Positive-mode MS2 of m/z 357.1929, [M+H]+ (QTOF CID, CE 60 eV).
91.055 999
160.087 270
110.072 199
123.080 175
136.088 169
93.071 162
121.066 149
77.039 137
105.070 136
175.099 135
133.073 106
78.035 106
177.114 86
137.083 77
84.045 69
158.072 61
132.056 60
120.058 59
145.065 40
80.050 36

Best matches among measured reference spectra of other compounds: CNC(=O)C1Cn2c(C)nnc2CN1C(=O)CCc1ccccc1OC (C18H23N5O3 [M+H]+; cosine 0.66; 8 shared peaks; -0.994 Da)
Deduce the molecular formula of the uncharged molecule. C19H24N4O3
Assign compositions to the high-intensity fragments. 160.087 C9H10N3+, 136.088 C7H10N3+, 123.080 C8H11O+, 121.066 C8H9O+, 110.072 C5H8N3+, 93.071 C7H9+, 91.055 C7H7+, 77.039 C6H5+
From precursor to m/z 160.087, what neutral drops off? C10H15NO3
Any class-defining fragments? 77.039 = phenyl
Structure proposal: n1[nH]c(C2CC(OC)CN2C(=O)COc2ccc(C)cc2)nc1C1CC1
